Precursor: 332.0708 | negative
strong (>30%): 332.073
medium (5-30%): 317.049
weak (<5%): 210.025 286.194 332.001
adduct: [M-H]-
formula: C15H15N3O4S
smiles: COc1ccc(NS(=O)(=O)c2ccc3c(c2)CC(=O)N3C)cn1
instrument: Orbitrap ID-X
collision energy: NCE 20
